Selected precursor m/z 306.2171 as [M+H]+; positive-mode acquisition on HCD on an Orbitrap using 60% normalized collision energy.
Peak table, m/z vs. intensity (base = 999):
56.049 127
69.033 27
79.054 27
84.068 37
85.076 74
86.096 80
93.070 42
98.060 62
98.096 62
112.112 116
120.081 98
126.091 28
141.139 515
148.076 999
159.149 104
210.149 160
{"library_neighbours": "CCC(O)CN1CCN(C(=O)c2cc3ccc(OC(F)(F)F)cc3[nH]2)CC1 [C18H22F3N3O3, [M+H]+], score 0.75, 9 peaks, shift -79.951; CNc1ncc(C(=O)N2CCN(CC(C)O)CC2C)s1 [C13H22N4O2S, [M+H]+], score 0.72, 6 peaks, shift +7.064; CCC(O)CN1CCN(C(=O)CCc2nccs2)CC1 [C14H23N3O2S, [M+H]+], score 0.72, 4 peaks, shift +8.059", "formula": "C17H27N3O2", "smiles": "CC(C)(O)CN1CCN(C(=O)c2cc3c([nH]2)CCCC3)CC1"}
